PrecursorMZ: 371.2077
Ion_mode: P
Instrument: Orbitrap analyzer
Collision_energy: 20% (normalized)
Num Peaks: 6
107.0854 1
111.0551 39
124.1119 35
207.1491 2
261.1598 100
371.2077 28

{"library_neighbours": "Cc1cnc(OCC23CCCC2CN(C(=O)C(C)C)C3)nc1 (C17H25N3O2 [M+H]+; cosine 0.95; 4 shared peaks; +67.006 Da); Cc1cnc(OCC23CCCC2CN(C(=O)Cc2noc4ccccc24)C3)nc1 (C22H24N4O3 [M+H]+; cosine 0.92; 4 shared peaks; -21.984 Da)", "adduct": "[M+H]+", "neutral_mass": "370.2005", "formula": "C20H26N4O3", "fragments": "261.1598 C15H21N2O2+; 124.1119 C8H14N+; 111.0551 C5H7N2O+", "groups": "amide; pyrrolidine; pyrimidine", "smiles": "Cc1cnc(OCC23CCCC2CN(C(=O)Cc2c(C)noc2C)C3)nc1"}
